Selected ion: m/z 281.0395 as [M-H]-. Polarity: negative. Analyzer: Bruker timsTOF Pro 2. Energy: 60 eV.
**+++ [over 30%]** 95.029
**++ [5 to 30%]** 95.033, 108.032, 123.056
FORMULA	C12H11FN2O3S
SMILES	Cn1cccc(NS(=O)(=O)c2ccc(F)cc2)c1=O
